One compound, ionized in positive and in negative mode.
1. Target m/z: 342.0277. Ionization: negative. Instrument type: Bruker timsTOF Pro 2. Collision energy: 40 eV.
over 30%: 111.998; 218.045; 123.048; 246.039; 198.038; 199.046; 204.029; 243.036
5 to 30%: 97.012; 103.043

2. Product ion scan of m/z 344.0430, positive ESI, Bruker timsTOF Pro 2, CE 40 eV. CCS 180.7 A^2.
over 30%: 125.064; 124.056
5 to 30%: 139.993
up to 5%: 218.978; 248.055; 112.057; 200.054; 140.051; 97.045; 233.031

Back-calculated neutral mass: 343.0350 from 342.0277 as [M-H]-; 343.0357 from 344.0430 as [M+H]+.
formula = C14H14FNO4S2
fragments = from the [M-H]- precursor, 111.998 C5H4OS-, 103.043 C7H5N-, 97.012 C5H5S-
smiles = COC(=O)c1scc(C)c1S(=O)(=O)Nc1ccc(C)cc1F
